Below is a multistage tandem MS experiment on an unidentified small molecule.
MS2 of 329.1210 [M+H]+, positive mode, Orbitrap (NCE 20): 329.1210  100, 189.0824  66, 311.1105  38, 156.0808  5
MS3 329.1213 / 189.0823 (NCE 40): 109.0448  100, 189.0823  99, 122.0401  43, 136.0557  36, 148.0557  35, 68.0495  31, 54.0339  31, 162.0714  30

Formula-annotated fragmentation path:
C17H15F2N4O+, minus C6H5FN2O gives C11H10FN2+
Formula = C17H14F2N4O
Smiles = O=C(NCCc1ccn(-c2ccc(F)cc2)n1)c1ccc(F)cn1
